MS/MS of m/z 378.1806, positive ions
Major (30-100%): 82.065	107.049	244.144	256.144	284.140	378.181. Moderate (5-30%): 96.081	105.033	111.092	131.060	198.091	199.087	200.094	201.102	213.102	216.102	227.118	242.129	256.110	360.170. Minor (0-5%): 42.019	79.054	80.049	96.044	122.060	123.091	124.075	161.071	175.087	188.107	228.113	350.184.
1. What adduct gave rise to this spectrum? [M+H]+
2. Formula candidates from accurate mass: C22H23N3O3 (-1.6 ppm), C17H32ClN3S2 (+1.9 ppm), C15H28F4NO3P (-2.6 ppm); 35 CHNOPSFCl formulas within 5 ppm
3. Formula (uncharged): C22H23N3O3
4. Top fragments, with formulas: 284.140 C16H18N3O2+; 256.144 C15H18N3O+; 82.065 C5H8N+
5. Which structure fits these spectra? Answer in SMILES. c1(-c2nnc(CC3CCN(C(=O)COc4ccccc4)CC3)o2)ccccc1
6. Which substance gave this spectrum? 2-PHENOXY-1-{4-[(5-PHENYL-1,3,4-OXADIAZOL-2-YL)METHYL]PIPERIDIN-1-YL}ETHAN-1-ONE
7. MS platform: Orbitrap ID-X
8. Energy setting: 30% (normalized)
